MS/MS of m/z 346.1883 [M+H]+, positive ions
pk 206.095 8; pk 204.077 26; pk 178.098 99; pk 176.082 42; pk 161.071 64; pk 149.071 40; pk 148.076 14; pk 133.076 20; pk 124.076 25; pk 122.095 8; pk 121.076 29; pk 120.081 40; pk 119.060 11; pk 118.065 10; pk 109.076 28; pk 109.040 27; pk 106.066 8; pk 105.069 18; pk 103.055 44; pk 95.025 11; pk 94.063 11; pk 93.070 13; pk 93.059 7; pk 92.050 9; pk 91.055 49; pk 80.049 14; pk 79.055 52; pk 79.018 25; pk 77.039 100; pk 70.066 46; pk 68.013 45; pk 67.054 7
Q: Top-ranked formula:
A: C17H23N5O3
Q: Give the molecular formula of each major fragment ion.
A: 178.098 C9H12N3O+, 176.082 C9H10N3O+, 161.071 C9H9N2O+, 149.071 C8H9N2O+, 121.076 C7H9N2+, 120.081 C8H10N+, 70.066 C4H8N+, 68.013 C3H2NO+
Q: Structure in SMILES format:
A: O=C(c1cc(C(C)CC)no1)N1CCCC(c2cc(C(N)=O)[nH]n2)C1
Q: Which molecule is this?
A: 3-{1-[3-(butan-2-yl)-1,2-oxazole-5-carbonyl]piperidin-3-yl}-1H-pyrazole-5-carboxamide
Q: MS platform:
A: Bruker timsTOF Pro 2
Q: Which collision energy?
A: 60 eV
Q: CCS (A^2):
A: 190.9
